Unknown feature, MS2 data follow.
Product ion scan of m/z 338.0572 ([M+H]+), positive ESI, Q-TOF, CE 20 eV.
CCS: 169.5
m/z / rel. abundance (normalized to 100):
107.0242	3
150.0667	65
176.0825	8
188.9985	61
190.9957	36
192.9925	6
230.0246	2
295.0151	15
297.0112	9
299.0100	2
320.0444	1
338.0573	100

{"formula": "C14H13Cl2N5O", "smiles": "O=C(c1cnccn1)N1CCN(c2ncc(Cl)cc2Cl)CC1", "name": "2-[4-(3,5-dichloropyridin-2-yl)piperazine-1-carbonyl]pyrazine"}
